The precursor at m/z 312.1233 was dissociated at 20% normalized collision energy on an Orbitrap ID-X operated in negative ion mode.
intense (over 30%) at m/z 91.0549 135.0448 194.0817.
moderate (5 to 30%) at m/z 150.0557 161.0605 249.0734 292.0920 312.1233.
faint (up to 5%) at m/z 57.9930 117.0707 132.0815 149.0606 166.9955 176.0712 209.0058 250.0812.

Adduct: [M-H]-
Neutral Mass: 313.1314
Formula: C18H19NO4
Rdbe: 10
Name: CPA inhibitor
Smiles: O=C(O)C(Cc1ccccc1)CN(O)C(=O)Cc1ccccc1
